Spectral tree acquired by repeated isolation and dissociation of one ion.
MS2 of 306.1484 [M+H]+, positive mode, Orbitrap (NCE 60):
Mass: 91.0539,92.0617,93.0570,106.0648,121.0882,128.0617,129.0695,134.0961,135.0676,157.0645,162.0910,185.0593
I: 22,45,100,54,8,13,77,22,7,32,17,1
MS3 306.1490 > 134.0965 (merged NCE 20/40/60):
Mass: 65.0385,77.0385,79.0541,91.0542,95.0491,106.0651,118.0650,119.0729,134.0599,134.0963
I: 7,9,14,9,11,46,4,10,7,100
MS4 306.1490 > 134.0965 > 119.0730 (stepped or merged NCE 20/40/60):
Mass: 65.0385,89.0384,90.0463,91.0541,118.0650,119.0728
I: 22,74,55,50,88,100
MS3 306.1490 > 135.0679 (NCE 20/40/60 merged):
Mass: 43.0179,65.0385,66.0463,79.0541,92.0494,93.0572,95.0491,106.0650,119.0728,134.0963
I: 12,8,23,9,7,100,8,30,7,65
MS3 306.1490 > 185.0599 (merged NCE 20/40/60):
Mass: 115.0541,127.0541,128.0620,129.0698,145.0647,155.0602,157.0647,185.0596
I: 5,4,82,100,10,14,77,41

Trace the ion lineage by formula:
C20H20NO2+ -(C11H8O2)-> C9H12N+ -(CH3)-> C8H9N+
C20H20NO2+ -(C12H11O)-> C8H9NO+
C20H20NO2+ -(C8H11N)-> C12H9O2+
Which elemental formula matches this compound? C20H19NO2. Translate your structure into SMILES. CCN(C(=O)COc1cccc2ccccc12)c1ccccc1. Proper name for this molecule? N-ethyl-2-(1-naphthyloxy)-N-phenylacetamide.
